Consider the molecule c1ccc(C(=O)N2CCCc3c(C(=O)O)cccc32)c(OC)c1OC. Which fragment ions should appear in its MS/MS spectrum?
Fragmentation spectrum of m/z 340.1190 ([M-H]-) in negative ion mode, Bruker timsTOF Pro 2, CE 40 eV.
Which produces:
91.0180 6
92.0269 11
105.0366 6
128.0496 26
130.0661 73
131.0755 6
132.0817 100
148.0162 36
163.0379 8
266.0817 35
281.1052 14
296.1266 9
